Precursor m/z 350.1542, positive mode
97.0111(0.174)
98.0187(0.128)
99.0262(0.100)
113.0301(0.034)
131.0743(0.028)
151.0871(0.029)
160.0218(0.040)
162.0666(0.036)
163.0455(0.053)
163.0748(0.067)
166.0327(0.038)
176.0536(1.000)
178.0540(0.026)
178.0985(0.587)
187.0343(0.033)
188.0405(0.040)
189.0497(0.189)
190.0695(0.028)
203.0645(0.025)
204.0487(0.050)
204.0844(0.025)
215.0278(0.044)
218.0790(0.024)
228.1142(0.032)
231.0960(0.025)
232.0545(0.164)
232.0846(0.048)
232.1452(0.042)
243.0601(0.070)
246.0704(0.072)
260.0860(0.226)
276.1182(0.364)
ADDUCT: [M+H]+
FORMULA: C17H23N3O3S
FRAGMENTS: 276.1182 C14H18N3OS+, 260.0860 C13H14N3OS+, 232.0545 C11H10N3OS+
SMILES: CCOC(=O)C(C)(C)c1csc(-c2c(CC)c(CC)n[nH]c2=O)n1
INSTRUMENT: Bruker timsTOF Pro 2
COLLISION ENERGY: 60 eV
CCS: 182.8
